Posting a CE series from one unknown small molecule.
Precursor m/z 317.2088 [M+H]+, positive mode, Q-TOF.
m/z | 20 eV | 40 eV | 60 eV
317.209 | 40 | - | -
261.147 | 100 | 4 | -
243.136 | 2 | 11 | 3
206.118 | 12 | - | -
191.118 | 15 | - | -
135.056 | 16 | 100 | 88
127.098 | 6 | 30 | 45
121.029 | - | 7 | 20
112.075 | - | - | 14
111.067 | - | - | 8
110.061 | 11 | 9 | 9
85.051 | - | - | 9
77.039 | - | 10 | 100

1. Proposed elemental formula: C16H24N6O
2. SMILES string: CC(C)c1nnc(NC(=O)c2cc(C3CC3)n(C(C)(C)C)n2)[nH]1
